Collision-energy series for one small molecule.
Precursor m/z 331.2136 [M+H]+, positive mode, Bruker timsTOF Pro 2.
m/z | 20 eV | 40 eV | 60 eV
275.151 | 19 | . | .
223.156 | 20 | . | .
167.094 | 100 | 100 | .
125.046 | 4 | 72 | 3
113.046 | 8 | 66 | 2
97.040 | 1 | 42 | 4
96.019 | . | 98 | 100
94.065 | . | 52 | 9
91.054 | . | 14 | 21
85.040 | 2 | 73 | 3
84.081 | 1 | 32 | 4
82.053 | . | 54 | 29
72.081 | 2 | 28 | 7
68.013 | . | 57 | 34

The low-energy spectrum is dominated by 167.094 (C7H11N4O+), the high-energy spectrum by 96.019 (C3H2N3O+).
MS2 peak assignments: 275.151 C14H19N4O2+; 223.156 C11H19N4O+; 167.094 C7H11N4O+; 125.046 C4H5N4O+; 113.046 C3H5N4O+; 96.019 C3H2N3O+; 91.054 C7H7+; 84.081 C5H10N+. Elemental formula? C18H26N4O2. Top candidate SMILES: CCC(CNC(=O)c1cn(C(C)(C)C)nn1)Oc1cccc(C)c1.
